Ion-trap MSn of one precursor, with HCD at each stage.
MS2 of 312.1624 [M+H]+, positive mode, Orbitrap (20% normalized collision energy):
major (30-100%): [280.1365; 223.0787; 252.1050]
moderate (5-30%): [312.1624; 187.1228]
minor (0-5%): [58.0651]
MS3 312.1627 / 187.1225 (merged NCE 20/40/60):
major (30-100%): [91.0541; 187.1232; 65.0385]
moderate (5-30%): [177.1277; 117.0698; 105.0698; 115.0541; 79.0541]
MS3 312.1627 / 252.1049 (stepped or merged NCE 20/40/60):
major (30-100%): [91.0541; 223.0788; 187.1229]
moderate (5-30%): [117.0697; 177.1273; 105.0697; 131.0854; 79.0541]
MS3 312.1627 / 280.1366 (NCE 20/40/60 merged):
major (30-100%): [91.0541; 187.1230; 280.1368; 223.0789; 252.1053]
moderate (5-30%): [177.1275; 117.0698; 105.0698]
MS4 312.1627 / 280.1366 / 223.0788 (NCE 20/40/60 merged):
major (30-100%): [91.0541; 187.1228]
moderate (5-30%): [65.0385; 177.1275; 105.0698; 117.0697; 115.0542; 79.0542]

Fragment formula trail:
C16H26NO3S+, minus C3H8O gives C13H18NO2S+
C16H26NO3S+, minus CH4O gives C15H22NO2S+, minus C3H7N gives C12H15O2S+
Formula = C16H25NO3S
Smiles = COCCCNS(=O)(=O)c1ccc(C2CCCCC2)cc1
Name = 4-cyclohexyl-N-(3-methoxypropyl)benzenesulfonamide
